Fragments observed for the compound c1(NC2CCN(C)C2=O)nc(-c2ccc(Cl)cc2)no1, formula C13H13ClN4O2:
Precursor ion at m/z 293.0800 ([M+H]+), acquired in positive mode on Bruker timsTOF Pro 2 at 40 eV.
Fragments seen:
68.0497:36 70.0651:160 75.0229:69 98.0601:705 99.0001:28 110.9998:907 113.0713:999 126.0111:43 139.0061:35 141.0662:233 151.0066:595 153.0220:895 179.0011:612
Collision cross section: 165.7
